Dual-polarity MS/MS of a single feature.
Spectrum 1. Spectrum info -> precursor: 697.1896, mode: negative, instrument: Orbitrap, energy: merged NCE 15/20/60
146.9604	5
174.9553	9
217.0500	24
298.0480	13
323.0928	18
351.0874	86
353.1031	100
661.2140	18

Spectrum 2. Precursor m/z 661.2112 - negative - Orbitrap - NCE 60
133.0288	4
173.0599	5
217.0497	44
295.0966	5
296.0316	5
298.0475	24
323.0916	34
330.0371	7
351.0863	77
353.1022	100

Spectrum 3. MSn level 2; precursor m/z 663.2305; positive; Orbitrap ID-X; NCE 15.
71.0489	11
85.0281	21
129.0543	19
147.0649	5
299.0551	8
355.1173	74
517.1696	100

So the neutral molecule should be 662.2202 from 697.1896 as [M+Cl]-; 662.2185 from 661.2112 as [M-H]-; 662.2232 from 663.2305 as [M+H]+.
1. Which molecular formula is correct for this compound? C32H38O15
2. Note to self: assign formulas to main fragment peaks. from the [M+Cl]- precursor, 661.2140 C32H37O15-, 353.1031 C20H17O6-, 351.0874 C20H15O6-, 323.0928 C19H15O5-
3. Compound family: Phenylpropanoids and polyketides > Flavonoids
4. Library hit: Epimedoside A
5. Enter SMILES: CC(C)=CCc1c(OC2OC(CO)C(O)C(O)C2O)cc(O)c2c(=O)c(OC3OC(C)C(O)C(O)C3O)c(-c3ccc(O)cc3)oc12
